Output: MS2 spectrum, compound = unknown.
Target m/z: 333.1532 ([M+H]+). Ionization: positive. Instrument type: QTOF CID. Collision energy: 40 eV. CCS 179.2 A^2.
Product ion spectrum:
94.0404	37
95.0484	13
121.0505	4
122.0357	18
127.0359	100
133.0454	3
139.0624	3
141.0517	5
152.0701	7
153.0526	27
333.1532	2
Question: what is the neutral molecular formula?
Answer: C17H18F2N4O
Question: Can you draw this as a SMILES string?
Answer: Nc1nccnc1C(=O)NCC1(c2c(F)cccc2F)CCCC1
Question: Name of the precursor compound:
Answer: 3-amino-N-{[1-(2,6-difluorophenyl)cyclopentyl]methyl}pyrazine-2-carboxamide
